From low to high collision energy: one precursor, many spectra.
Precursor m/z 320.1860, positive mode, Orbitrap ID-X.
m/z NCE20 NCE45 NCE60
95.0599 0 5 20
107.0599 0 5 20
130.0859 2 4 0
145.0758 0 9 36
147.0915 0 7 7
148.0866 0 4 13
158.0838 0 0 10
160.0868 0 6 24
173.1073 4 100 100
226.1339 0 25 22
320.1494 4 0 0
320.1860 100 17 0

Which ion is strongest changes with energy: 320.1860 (C19H22N5+) at the low end, 173.1073 (C11H13N2+) at the high end.
Adduct	[M+H]+
Fragments	226.1339 C14H16N3+; 173.1073 C11H13N2+; 160.0868 C9H10N3+; 158.0838 C10H10N2+; 148.0866 C8H10N3+; 145.0758 C9H9N2+; 107.0599 C6H7N2+; 95.0599 C5H7N2+
Formula	C19H21N5
Smiles	Cn1c(N2CCC3CN(c4ccccn4)CC32)nc2ccccc21
